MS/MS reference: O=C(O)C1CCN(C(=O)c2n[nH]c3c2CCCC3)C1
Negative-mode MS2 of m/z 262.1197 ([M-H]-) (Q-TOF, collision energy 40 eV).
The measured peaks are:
93.0457	2	C5H5N2-
117.0455	3	C7H5N2-
119.0615	44	C7H7N2-
121.0774	100	C7H9N2-
146.0723	2	C8H8N3-
164.0833	78	C8H10N3O-
176.0830	4	C9H10N3O-
218.1299	13	C12H16N3O-
